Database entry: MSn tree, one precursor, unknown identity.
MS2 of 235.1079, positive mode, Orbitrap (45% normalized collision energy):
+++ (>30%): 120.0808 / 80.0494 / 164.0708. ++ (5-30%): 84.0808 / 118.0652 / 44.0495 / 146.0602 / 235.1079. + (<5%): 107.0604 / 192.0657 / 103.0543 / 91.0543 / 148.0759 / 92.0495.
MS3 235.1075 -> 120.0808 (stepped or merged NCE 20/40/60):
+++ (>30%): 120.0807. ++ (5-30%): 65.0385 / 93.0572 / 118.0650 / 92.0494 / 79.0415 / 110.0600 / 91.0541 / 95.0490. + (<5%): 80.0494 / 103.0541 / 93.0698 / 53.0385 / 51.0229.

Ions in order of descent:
C12H15N2O3+ -(C4H5NO3)-> C8H10N+
Adduct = [M+H]+
Formula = C12H14N2O3
Smiles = CCN1C(=O)CC(C(=O)O)C1c1cccnc1
